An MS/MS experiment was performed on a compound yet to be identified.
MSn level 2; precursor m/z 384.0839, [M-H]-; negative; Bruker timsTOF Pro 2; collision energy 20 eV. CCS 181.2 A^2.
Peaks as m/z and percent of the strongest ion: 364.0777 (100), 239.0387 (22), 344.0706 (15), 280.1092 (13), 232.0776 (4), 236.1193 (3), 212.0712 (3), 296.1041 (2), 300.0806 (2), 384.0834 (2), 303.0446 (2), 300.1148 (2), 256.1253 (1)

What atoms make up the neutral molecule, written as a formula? C16H17F2N3O4S
Annotated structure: Cc1[nH]nc(C(F)F)c1NS(=O)(=O)c1cc(C(=O)O)cc2c1CCCC2
Which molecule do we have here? 4-{[3-(difluoromethyl)-5-methyl-1H-pyrazol-4-yl]sulfamoyl}-5,6,7,8-tetrahydronaphthalene-2-carboxylic acid
